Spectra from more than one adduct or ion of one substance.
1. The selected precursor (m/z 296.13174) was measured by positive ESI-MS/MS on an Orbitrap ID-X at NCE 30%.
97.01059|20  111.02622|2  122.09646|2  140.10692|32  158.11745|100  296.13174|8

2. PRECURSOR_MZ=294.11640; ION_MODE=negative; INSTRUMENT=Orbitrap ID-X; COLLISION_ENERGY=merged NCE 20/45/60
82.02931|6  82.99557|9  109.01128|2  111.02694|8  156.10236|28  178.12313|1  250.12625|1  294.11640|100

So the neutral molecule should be 295.1245 from 296.13174 as [M+H]+; 295.1237 from 294.11640 as [M-H]-.
Formula: C15H21NO3S
Fragments: from the [M+H]+ precursor, 158.11745 C8H16NO2+; 140.10692 C8H14NO+; 97.01059 C5H5S+
Smiles: O=C(O)CCC1CCN(C(=O)CCc2cccs2)CC1
